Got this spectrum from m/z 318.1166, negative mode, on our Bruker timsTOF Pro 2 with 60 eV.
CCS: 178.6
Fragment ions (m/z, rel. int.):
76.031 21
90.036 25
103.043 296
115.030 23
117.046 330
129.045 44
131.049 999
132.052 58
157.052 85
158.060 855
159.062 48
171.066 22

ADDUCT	[M-H]-
NEUTRAL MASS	319.1233
PRECURSOR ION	C18H13FN5-
FORMULA	C18H14FN5
RDBE	14
SMILES	Fc1cc(CNc2cccc(-c3nnc[nH]3)c2)c2ncccc2c1
NAME	N-[(6-fluoroquinolin-8-yl)methyl]-3-(4H-1,2,4-triazol-3-yl)aniline
